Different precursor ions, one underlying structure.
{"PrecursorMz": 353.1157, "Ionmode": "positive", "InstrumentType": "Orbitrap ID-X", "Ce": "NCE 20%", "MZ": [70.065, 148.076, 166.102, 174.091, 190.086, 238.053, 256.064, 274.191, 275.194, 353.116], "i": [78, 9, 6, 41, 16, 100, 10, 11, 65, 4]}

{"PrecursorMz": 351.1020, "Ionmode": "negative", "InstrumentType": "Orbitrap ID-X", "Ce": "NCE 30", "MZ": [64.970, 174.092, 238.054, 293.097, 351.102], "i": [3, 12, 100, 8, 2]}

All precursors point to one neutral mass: 352.1084 from 353.1157 as [M+H]+; 352.1093 from 351.1020 as [M-H]-.
{"formula": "C16H20N2O5S", "fragments": "from the [M+H]+ precursor, 256.064 C11H14NO4S+, 238.053 C11H12NO3S+, 174.091 C11H12NO+, 148.076 C9H10NO+, 70.065 C4H8N+", "smiles": "C=CCN(CC(=O)O)S(=O)(=O)c1ccc2c(c1)CCCN2C(C)=O"}
